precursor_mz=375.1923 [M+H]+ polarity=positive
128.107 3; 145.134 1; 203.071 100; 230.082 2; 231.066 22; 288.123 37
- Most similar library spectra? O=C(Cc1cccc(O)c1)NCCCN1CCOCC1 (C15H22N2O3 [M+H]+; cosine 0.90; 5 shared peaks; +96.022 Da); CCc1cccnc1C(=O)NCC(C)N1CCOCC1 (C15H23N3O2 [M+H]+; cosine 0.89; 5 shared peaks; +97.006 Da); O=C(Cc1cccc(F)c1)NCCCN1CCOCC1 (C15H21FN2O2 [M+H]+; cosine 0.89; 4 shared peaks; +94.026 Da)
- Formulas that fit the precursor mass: C20H26N2O5 (+2.3 ppm), C11H31N6O4PS (-4.0 ppm), C12H30N4O7S (+4.0 ppm), C20H26F4O2 (-5.0 ppm); 38 CHNOPSFCl formulas within 5 ppm
- Proposed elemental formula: C20H26N2O5
- Connectivity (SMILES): Cc1c(CC(=O)NCCCN2CCOCC2)c(=O)oc2c(C)c(O)ccc12
- Instrument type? Orbitrap ID-X
- Collision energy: 45% (normalized)
